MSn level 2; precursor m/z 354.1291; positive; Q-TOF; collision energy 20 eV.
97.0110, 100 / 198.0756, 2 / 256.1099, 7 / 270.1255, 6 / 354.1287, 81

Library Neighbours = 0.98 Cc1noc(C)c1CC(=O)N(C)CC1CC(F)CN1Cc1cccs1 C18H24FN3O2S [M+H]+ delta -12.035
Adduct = [M+H]+
Candidate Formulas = C16H17F6NO (+1.1 ppm), C16H20FN3O3S (+2.5 ppm), C19H16F5N (+4.3 ppm), C24H19NS (-5.7 ppm), C9H21F2N3O9 (-7.8 ppm); 81 CHNOPSFCl formulas within 10 ppm
Formula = C16H20FN3O3S
Smiles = COc1cc(C(=O)N(C)CC2CC(F)CN2Cc2cccs2)on1
